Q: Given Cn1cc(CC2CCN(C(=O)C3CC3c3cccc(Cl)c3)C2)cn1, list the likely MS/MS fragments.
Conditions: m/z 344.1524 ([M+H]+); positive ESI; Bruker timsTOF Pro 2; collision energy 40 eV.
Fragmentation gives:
             m/z    Abundance [%]
=================================
          91.055                5
          95.061               26
          97.077                4
         108.081                3
         110.073                3
         115.055               11
         116.063                8
         125.016                5
         137.108                7
         143.050                8
         144.058              100
         149.108               20
         151.032                7
         155.027                7
         161.016                5
         166.135               54
         179.027               10
         192.114                7
